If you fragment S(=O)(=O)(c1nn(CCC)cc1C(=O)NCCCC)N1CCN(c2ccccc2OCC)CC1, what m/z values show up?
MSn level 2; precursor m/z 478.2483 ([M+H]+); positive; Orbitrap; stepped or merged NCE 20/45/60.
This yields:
95.0236 (9), 134.0597 (7), 137.0708 (13), 149.0832 (6), 164.1069 (74), 175.0864 (11), 203.1180 (13), 204.1257 (45), 205.1336 (4), 206.1415 (14), 272.1069 (7), 478.2473 (100)
